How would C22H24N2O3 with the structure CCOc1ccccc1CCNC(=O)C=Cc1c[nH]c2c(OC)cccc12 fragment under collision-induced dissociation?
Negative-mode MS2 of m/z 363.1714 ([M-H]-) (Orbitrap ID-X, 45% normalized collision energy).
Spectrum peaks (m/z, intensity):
# m/z;Rel. Int.;Ion
156.0450;261;C10H6NO-
157.0528;419;C10H7NO-
158.0608;102;C10H8NO-
170.0606;87;C11H8NO-
172.0764;198;C11H10NO-
184.0398;161;C11H6NO2-
199.0506;340;C11H7N2O2-
200.0585;222;C11H8N2O2-
213.0661;134;C12H9N2O2-
215.0820;76;C12H11N2O2-
227.0818;101;C13H11N2O2-
348.1464;1000;C21H20N2O3-
